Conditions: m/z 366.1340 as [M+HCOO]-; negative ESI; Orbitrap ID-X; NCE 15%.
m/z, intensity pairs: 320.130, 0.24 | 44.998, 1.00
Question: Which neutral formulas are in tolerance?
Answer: C7H22Cl2FN9 (-0.4 ppm), C18H21F2NS (-1.5 ppm), C20H19NO3 (-2.2 ppm), C12H21ClFN5O2 (-3.1 ppm), C10H20ClF4N5 (+4.5 ppm); 20 CHNOPSFCl formulas within 5 ppm
Question: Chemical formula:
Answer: C20H19NO3
Question: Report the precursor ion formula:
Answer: C21H20NO5-
Question: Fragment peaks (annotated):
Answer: 320.130 C20H18NO3-
Question: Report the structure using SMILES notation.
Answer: O=C(Cc1ccc(-c2ccccc2)cc1)NCC(O)c1ccoc1
